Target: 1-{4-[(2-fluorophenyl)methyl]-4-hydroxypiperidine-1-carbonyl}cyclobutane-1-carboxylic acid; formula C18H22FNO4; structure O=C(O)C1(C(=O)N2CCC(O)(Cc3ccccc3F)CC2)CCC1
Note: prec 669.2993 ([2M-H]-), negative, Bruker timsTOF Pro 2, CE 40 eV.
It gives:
# mz	RA	annotation
98.0613	60	C5H8NO-
109.0459	100	C7H6F-
180.1030	74	C10H14NO2-
270.1504	56	C17H20NO2-
CCS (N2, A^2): 245.6
